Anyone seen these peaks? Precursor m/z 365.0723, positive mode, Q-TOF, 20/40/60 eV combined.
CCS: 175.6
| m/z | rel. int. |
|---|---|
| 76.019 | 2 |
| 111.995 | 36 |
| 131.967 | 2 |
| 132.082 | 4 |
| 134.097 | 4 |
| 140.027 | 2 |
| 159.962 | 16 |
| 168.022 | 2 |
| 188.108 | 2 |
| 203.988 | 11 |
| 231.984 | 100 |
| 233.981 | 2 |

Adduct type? [M+H]+. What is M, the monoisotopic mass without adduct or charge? 364.0648. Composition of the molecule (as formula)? C17H17ClN2O3S. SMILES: O=C(C(C)S(=O)(=O)c1ncccc1Cl)N1CCCc2ccccc21.
